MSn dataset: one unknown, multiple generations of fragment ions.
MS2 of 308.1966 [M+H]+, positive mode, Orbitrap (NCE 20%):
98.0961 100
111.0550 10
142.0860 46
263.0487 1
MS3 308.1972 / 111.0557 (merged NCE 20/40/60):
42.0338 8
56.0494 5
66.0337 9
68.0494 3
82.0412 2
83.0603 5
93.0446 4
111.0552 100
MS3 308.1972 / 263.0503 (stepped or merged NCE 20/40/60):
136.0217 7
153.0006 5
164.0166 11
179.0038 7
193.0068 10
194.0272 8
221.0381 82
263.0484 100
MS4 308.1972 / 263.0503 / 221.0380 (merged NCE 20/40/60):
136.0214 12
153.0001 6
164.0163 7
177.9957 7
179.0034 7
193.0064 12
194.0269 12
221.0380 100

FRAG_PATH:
C16H26N3O3+, minus C11H19NO2 gives C5H7N2O+
formula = C16H25N3O3
smiles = Cc1ccc(OCC2CCN(C(=O)OC(C)(C)C)CC2)nn1
